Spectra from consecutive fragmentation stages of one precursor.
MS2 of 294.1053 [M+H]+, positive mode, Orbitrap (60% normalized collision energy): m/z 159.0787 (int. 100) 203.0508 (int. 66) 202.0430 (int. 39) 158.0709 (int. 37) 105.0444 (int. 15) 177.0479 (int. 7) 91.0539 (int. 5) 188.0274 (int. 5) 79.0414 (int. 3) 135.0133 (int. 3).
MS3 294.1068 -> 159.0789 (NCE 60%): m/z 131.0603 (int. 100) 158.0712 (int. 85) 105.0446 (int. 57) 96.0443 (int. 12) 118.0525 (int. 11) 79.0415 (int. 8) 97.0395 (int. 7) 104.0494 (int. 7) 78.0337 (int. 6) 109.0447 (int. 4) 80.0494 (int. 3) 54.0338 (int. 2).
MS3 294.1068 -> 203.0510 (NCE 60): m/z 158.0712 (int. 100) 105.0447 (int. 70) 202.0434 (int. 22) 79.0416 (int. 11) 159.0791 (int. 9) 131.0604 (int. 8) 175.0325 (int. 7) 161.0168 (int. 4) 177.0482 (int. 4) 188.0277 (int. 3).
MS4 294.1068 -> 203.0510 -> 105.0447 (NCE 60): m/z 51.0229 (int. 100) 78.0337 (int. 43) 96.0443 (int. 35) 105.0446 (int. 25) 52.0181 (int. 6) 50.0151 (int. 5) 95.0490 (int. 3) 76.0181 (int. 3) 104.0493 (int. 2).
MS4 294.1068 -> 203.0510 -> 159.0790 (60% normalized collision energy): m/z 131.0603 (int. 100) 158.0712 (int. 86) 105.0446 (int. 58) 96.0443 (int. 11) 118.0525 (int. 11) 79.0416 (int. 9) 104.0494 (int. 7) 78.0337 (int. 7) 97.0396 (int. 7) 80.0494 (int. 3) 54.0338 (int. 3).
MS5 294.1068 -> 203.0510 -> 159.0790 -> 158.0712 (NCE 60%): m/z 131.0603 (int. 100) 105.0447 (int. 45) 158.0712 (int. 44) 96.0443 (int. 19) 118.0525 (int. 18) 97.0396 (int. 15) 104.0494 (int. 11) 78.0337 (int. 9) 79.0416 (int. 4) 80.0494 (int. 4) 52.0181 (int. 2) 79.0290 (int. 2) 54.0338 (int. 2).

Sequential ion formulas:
C17H16N3S+ -(C7H7)-> C10H9N3S+ -(CS)-> C9H9N3+ -(H)-> C9H8N3+
formula	C17H15N3S
smiles	Cc1cc(SCc2ccccc2)nc(-c2cccnc2)n1
